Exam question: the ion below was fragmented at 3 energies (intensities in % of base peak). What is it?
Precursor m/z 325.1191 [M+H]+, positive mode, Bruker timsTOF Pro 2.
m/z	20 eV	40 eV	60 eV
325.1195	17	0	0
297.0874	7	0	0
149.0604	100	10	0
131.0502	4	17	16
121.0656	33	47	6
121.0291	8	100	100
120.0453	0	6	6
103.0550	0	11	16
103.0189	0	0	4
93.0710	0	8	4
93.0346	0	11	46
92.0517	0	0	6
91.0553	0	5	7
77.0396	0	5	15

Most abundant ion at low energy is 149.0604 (C9H9O2+); at high energy it is 121.0291 (C7H5O2+).
Q: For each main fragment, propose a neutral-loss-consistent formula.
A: 149.0604 C9H9O2+, 131.0502 C9H7O+, 121.0656 C8H9O+, 121.0291 C7H5O2+, 103.0550 C8H7+, 93.0346 C6H5O+, 77.0396 C6H5+
Q: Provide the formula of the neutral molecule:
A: C18H16N2O4
Q: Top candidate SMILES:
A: O(CC)c1ccccc1C(=O)Nc1ccc2c(c1)C(=O)N(C)C2=O
